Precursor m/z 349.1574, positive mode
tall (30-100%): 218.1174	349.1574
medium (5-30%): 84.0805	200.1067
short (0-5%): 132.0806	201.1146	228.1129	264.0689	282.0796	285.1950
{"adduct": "[M+H]+", "candidate_formulas": "C18H24N2O3S (-1.8 ppm), C10H23ClF2N6O3 (+3.7 ppm), C11H24N8OS2 (-3.8 ppm), C14H27ClF2O5 (-4.0 ppm); 35 CHNOPSFCl formulas within 5 ppm", "formula": "C18H24N2O3S", "fragments": "200.1067 C13H14NO+; 84.0805 C5H10N+", "smiles": "Cc1cc2c(cc1S(=O)(=O)N1CCCCC1)N(C(=O)C1CC1)CC2", "name": "1-CYCLOPROPANECARBONYL-5-METHYL-6-(PIPERIDINE-1-SULFONYL)-2,3-DIHYDRO-1H-INDOLE", "instrument": "Orbitrap ID-X", "collision_energy": "NCE 20"}
